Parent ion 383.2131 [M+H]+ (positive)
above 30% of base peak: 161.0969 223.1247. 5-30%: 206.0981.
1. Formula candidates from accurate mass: C17H35ClN2O3S (+0.3 ppm), C23H27FN2O2 (+0.4 ppm), C11H24F6N8 (+7.9 ppm); 56 CHNOPSFCl formulas within 10 ppm
2. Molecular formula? C23H27FN2O2
3. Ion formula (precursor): C23H28FN2O2+
4. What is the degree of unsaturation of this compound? 11
5. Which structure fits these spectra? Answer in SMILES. Cc1ccc2c(c1)OCCCC2NC1CCN(C(=O)c2ccccc2F)CC1
6. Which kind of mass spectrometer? Bruker timsTOF Pro 2
7. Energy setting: 20 eV
8. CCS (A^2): 189.7
